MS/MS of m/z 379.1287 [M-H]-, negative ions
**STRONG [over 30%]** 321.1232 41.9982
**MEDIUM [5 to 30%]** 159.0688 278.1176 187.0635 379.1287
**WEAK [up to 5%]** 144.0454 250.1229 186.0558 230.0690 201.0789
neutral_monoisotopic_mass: 380.1372. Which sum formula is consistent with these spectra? C21H20N2O5. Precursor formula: C21H19N2O5-. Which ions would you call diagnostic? 41.9982 = cyanate. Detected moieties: carboxylic acid, amide, ketone, benzene ring, indole. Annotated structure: CCc1c(C(=O)C(N)=O)c2c(OCC(=O)O)cccc2n1Cc1ccccc1. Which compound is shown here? Varespladib. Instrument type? Orbitrap ID-X. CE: merged NCE 20/30/60.
